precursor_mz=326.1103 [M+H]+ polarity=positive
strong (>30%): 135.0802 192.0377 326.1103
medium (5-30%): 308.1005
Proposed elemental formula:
C15H14F3N3O2
Molecular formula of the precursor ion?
C15H15F3N3O2+
Main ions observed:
308.1005 C15H13F3N3O+, 192.0377 C6H5F3N3O+, 135.0802 C9H11O+
Annotated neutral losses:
H2O (water) to 308.1005
What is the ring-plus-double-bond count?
9
Structure, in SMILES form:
COc1cccc(CCNC(=O)c2nccc(C(F)(F)F)n2)c1
Instrument:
Orbitrap ID-X
Which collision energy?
20% (normalized)
